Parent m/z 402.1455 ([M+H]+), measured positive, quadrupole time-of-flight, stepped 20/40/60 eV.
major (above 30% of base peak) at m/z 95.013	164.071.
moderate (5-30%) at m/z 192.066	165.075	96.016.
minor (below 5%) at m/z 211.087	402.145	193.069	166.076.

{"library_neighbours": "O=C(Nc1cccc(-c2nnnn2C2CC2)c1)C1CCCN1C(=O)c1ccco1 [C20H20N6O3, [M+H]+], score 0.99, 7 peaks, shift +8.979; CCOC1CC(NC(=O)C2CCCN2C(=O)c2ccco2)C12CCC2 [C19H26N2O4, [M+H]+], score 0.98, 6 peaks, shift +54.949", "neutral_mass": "401.1376", "formula": "C23H19N3O4", "precursor_ion": "C23H20N3O4+", "fragments": "211.087 C13H11N2O+, 192.066 C10H10NO3+, 164.071 C9H10NO2+, 95.013 C5H3O2+", "smiles": "c1cc(-c2nc3ccccc3o2)ccc1NC(=O)C1CCCN1C(=O)c1ccco1", "name": "(2S)-N-[4-(1,3-benzoxazol-2-yl)phenyl]-1-(furan-2-carbonyl)pyrrolidine-2-carboxamide"}
